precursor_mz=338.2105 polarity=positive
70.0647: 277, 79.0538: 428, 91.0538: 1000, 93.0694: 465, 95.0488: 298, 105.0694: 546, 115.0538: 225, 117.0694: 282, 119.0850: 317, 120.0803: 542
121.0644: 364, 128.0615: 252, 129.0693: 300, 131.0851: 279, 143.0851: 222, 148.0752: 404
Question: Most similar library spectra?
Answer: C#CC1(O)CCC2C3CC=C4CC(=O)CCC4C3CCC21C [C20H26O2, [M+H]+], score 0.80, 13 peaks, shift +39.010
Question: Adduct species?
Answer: [M+H]+
Question: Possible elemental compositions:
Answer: C17H28ClN5 (-0.3 ppm), C14H31N3O4S (-0.9 ppm), C22H27NO2 (-2.8 ppm), C13H29FN5O2P (-3.2 ppm), C20H26F3N (+4.4 ppm); 13 CHNOPSFCl formulas within 5 ppm
Question: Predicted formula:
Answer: C22H27NO2
Question: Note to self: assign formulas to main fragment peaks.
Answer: 148.0752 C9H10NO+, 121.0644 C8H9O+, 120.0803 C8H10N+, 119.0850 C9H11+, 105.0694 C8H9+, 93.0694 C7H9+, 91.0538 C7H7+, 79.0538 C6H7+
Question: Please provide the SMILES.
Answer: C#CC1(O)CCC2C3CCC4=Cc5oncc5CC4(C)C3CCC21C
Question: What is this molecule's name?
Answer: Danatrol
Question: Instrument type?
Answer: Orbitrap ID-X
Question: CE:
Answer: 60% (normalized)
